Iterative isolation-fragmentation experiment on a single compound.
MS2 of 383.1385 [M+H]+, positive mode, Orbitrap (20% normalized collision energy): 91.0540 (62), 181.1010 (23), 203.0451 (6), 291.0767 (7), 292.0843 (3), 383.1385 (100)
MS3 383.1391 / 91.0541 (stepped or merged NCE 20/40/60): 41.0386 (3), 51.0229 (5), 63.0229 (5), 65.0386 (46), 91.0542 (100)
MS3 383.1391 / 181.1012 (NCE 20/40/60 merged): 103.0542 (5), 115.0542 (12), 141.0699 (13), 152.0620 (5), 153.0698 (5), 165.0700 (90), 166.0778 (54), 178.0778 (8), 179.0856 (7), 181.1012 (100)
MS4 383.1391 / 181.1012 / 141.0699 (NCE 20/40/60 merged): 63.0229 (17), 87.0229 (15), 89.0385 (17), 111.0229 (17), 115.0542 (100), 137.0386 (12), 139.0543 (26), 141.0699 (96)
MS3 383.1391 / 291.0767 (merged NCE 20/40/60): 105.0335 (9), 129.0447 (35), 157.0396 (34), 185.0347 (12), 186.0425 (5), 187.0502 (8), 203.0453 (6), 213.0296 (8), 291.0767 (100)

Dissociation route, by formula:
C24H19N2O3+, minus C17H12N2O3 gives C7H7+
C24H19N2O3+, minus C7H8 gives C17H11N2O3+
{"formula": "C24H18N2O3", "smiles": "N#Cc1c[nH]c2cc(OCc3ccccc3)c(OCc3ccccc3)cc2c1=O"}
